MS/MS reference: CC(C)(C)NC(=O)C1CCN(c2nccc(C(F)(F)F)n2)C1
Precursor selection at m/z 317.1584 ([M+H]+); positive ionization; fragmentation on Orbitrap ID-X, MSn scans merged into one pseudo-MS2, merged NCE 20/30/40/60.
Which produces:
57.0696 0.158 "C4H9+" | 176.0429 0.127 "C6H5F3N3+" | 199.0476 0.076 "C9H6F3N2+" | 216.0742 0.563 "C9H9F3N3+" | 226.0585 0.316 "C10H7F3N3+" | 244.0691 0.892 "C10H9F3N3O+" | 261.0956 1.000 "C10H12F3N4O+" | 317.1579 0.424 "C14H20F3N4O+"
